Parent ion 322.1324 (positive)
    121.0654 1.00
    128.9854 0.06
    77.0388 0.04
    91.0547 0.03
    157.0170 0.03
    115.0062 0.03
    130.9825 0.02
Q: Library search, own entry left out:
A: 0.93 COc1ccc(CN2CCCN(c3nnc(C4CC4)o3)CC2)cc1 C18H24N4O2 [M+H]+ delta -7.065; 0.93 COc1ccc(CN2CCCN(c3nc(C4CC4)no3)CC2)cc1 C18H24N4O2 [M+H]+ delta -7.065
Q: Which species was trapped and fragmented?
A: [M+H]+
Q: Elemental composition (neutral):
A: C16H20ClN3O2
Q: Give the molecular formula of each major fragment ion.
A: 128.9854 C4H2ClN2O+, 121.0654 C8H9O+, 77.0388 C6H5+
Q: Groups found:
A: amide; methoxy; benzene ring; pyrazole; aryl chloride
Q: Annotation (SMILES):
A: CCN(Cc1ccc(OC)cc1)C(=O)c1c(Cl)cnn1CC
Q: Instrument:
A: Bruker timsTOF Pro 2
Q: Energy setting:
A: 40 eV
Q: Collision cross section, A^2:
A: 169.3
